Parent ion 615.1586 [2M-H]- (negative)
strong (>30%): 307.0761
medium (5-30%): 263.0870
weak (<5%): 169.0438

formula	C14H16N2O4S
fragments	307.0761 C14H15N2O4S-
groups	carboxylic acid, amide, furan, thiazole
smiles	CCc1nc(C)c(C(=O)NCc2cc(C)c(C(=O)O)o2)s1
instrument	Bruker timsTOF Pro 2
collision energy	20 eV
ccs	242.8
